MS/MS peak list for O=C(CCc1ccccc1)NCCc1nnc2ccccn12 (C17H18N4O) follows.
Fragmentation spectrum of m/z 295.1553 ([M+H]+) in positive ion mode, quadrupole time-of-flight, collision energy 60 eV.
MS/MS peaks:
mz | rel. int. [%] | assignment
66.0338 | 9 | C4H4N+
67.0415 | 4 | C4H5N+
77.0388 | 3 | C6H5+
85.0760 | 9 | 
91.0543 | 9 | C7H7+
93.0450 | 100 | 
94.0525 | 34 | 
105.0702 | 9 | C8H9+
107.0608 | 6 | 
133.0639 | 5 | C9H9O+
134.0716 | 23 | C7H8N3+
146.0717 | 49 | C8H8N3+
CCS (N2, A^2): 159.1
